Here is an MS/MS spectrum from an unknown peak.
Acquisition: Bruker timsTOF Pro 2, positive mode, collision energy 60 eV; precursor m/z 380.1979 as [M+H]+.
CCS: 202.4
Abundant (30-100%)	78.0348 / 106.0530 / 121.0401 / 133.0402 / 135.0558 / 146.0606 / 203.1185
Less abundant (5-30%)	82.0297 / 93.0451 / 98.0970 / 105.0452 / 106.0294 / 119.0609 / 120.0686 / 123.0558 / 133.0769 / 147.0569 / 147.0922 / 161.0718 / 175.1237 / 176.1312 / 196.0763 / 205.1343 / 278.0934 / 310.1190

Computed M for [M+H]+: 380.1979 - 1.0073 = 379.1906
10 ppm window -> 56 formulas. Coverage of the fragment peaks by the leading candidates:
C19H26FN3O4 -0.3 ppm, 96%
C15H25N9OS +0.9 ppm, 98%
C22H25N3O3 +2.7 ppm, 98%
C17H26ClN7O +5.0 ppm, 99%
C16H26N7O2P +5.4 ppm, 99%
Candidate C22H25N3O3 preferred (+2.7 ppm, RDBE 12); candidates such as C17H26ClN7O achieve the same coverage only with more heteroatom kinds.
Here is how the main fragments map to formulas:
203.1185 C12H15N2O+, loss of C10H11NO2
176.1312 C11H16N2+, loss of C11H10NO3
146.0606 C9H8NO+, loss of C13H18N2O2
135.0558 C7H7N2O+, loss of C15H19NO2
133.0402 C7H5N2O+, loss of C15H21NO2
121.0401 C6H5N2O+, loss of C16H21NO2
106.0530 C6H6N2+, loss of C16H20NO3
106.0294 C6H4NO+, loss of C16H22N2O2
78.0348 C5H4N+, loss of C17H22N2O3
Explained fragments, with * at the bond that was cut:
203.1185 *C(=O)c1ccc(N2CCCCCC2)nc1
176.1312 *c1ccc(N2CCCCCC2)nc1
106.0294 *C(=O)c1ccc(*)nc1
78.0348 *c1ccc(*)nc1
What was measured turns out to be COC(=O)c1ccc2c(c1)CCN2C(=O)c1ccc(N2CCCCCC2)nc1, i.e. C22H25N3O3.
